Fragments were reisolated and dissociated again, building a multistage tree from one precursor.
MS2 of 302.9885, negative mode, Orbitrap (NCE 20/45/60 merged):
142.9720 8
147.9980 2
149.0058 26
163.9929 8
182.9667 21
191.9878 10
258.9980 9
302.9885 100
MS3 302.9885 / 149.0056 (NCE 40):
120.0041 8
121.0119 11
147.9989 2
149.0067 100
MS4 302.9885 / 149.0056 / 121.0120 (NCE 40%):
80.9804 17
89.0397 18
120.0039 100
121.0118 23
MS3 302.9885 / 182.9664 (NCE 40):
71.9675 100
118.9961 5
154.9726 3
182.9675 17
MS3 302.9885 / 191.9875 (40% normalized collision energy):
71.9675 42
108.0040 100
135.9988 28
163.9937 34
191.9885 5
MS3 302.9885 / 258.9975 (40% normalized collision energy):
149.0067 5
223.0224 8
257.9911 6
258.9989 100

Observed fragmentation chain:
C15H8ClO3S-, minus C7H3ClO2 gives C8H5OS-, minus CO gives C7H5S-
C15H8ClO3S-, minus C6H4Cl gives C9H4O3S-
C15H8ClO3S-, minus CO2 gives C14H8ClOS-
Selected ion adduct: [M-H]-
From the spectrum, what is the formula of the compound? C15H9ClO3S
SMILES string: O=c1oc2ccccc2c(O)c1Sc1ccc(Cl)cc1
